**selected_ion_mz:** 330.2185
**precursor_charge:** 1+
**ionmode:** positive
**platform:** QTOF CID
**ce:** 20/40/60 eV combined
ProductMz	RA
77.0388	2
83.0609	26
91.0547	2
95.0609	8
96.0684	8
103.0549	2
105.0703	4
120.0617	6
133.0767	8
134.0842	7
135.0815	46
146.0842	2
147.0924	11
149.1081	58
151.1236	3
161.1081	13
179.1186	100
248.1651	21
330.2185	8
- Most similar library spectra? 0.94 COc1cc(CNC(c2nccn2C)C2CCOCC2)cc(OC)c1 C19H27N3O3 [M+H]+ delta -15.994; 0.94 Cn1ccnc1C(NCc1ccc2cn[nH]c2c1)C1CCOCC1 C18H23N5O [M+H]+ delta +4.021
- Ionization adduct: [M+H]+
- Candidate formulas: C16H28FN3O3 (-0.7 ppm), C17H32NO3P (-2.3 ppm), C19H27N3O2 (+2.7 ppm), C14H27F4N3O (+6.7 ppm), C12H24FN9O (+7.4 ppm); 19 CHNOPSFCl formulas within 10 ppm
- Proposed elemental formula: C19H27N3O2
- Give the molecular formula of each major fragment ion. 248.1651 C15H22NO2+, 179.1186 C10H15N2O+, 161.1081 C10H13N2+, 149.1081 C9H13N2+, 147.0924 C9H11N2+, 135.0815 C9H11O+, 133.0767 C8H9N2+, 83.0609 C4H7N2+
- Which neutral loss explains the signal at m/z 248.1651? C4H6N2
- Translate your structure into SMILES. C(NC(c1nccn1C)C1CCOCC1)c1ccc(C)c(OC)c1
